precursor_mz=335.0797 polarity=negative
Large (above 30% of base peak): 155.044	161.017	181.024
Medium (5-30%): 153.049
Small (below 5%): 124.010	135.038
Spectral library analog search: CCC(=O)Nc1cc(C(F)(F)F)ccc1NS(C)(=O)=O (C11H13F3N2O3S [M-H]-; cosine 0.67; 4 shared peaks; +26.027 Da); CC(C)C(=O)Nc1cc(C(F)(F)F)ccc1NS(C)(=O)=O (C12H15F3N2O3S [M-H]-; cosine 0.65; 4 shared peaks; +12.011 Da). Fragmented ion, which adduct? [M-H]-. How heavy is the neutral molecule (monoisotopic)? 336.0868. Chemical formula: C12H15F3N4O2S. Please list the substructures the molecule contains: amide, urea, thioether, pyridine, trifluoromethyl. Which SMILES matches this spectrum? CCSc1ccc(NC(=O)NCC(=O)NCC(F)(F)F)cn1. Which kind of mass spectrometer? Bruker timsTOF Pro 2. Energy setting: 20 eV. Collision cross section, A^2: 176.4.
